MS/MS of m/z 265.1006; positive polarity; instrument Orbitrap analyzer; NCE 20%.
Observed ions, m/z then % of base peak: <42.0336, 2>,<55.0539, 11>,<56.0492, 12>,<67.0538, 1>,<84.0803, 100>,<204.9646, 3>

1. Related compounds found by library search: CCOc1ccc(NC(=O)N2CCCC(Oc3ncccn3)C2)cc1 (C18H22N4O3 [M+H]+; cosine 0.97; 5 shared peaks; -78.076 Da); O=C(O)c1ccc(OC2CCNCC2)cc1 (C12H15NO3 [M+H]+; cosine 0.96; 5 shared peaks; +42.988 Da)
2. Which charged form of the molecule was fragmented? [M+H]+
3. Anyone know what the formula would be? C13H16N2O2S
4. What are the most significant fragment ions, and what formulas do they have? 84.0803 C5H10N+; 56.0492 C3H6N+; 55.0539 C4H7+
5. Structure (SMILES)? COc1ccc2nc(OC3CCNCC3)sc2c1
